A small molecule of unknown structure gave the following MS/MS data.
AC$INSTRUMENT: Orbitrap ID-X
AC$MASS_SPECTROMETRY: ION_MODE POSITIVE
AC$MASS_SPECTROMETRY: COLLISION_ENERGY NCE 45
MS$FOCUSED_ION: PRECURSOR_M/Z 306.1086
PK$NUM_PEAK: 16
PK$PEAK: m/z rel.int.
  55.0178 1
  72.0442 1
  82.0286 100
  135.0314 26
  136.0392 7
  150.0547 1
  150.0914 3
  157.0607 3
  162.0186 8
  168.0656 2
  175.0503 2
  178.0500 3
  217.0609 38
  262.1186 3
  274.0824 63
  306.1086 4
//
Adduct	[M+H]+
Neutral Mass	305.1012
Precursor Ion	C14H16N3O5+
Fragments	274.0824 C13H12N3O4+; 217.0609 C11H9N2O3+; 135.0314 C7H5NO2+
Neutral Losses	CH4O (methanol) to 274.0824
Formula	C14H15N3O5
Rdbe	9
Groups	methoxy; carbamate; benzene ring; pyrimidine
Smiles	COC(=O)Nc1cccc(Oc2cc(=O)n(C)c(=O)n2C)c1
